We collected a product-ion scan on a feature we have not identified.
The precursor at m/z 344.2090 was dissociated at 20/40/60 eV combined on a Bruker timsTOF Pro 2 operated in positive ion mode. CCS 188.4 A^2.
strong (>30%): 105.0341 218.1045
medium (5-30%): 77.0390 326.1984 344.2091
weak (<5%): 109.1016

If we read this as [M+H]+, the neutral should be 344.2090 - 1.0073 = 343.2017 Da.
10 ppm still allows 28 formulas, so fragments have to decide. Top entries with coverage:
C15H26FN5O3 -0.7 ppm, 74%
C16H30N3O3P -2.2 ppm, 100%
C18H25N5O2 +2.6 ppm, 100%
C13H26ClN9 +5.1 ppm, 92%
C16H24F3N5 +9.7 ppm, 92%
Equal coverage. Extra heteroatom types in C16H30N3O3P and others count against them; C18H25N5O2 stands (+2.6 ppm, RDBE 9).
MS2 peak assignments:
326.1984 C18H24N5O+, loss of water (H2O)
218.1045 C10H12N5O+, loss of C8H14O
109.1016 C8H13+, loss of C10H13N5O2
105.0341 C7H5O+, loss of C11H21N5O; benzoyl
77.0390 C6H5+, loss of C12H21N5O2; phenyl
Result: N-({2-[(1-hydroxy-4-methylcyclohexyl)methyl]-2H-1,2,3,4-tetrazol-5-yl}methyl)-N-methylbenzamide | C18H25N5O2 | CC1CCC(O)(Cn2nnc(CN(C)C(=O)c3ccccc3)n2)CC1
